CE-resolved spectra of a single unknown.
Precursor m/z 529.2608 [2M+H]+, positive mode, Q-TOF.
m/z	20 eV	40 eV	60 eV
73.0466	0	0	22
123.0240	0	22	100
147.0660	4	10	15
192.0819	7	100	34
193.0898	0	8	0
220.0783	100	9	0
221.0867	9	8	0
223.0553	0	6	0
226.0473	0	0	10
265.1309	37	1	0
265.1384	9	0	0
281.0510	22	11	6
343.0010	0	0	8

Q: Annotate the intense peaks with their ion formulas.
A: 192.0819 C11H11FNO+, 123.0240 C7H4FO+
Q: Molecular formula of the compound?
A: C14H17FN2O2
Q: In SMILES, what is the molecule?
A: CN(C)C(=O)C1CCCN1C(=O)c1cccc(F)c1
